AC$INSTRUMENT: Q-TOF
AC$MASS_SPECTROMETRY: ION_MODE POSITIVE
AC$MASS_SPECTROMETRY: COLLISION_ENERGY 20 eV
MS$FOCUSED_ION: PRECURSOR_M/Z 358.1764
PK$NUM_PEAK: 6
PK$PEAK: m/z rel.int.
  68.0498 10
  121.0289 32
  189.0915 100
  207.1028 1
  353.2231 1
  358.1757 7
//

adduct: [M+H]+
formula: C19H23N3O4
smiles: Cc1nnc(C2CC(O)CN2C(=O)c2ccc(OC3CCCC3)cc2)o1
